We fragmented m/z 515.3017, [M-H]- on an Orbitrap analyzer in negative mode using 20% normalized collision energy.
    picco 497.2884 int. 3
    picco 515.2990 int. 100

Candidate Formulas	C22H46ClFN4O6 (0.0 ppm), C30H44O7 (+0.5 ppm), C19H37F5N10O (+3.4 ppm); 77 CHNOPSFCl formulas within 5 ppm
Formula	C30H44O7
Class	Triterpenoids
Np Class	Terpenoids > Triterpenoids > Lanostane, Tirucallane and Euphane triterpenoids
Groups	carboxylic acid; ketone; alcohol; steroid-type tetracycle
Smiles	CC(CC(=O)CC(C)C1CC(O)C2(C)C3=C(C(=O)CC12C)C1(C)CCC(=O)C(C)(C)C1CC3O)C(=O)O
Name	Ganoderic acid A
Main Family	Ganodermataceae
